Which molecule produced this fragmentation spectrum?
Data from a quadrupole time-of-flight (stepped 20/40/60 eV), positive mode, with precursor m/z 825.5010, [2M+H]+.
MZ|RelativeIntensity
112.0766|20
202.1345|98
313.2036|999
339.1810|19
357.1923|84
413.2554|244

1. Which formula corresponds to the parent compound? C23H32N4O3
2. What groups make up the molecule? amide; carbamate; pyridine; piperidine
3. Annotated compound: tert-butyl 4-(4-{1H-pyrrolo[2,3-b]pyridin-3-yl}piperidine-1-carbonyl)piperidine-1-carboxylate
4. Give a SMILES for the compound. CC(C)(C)OC(=O)N1CCC(C(=O)N2CCC(c3c[nH]c4ncccc34)CC2)CC1
